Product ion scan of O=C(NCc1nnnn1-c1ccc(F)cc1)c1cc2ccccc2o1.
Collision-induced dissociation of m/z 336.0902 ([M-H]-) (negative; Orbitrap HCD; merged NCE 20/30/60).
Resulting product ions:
41.9980=91[CNO-]  42.0093=170  88.0186=24  115.0295=62  117.0340=97[C8H5O-]  135.0359=1000  190.0420=35  198.0426=30[C9H4N5O-]  245.0713=48  281.0733=25  293.0733=995  336.0904=139[C17H11FN5O2-]
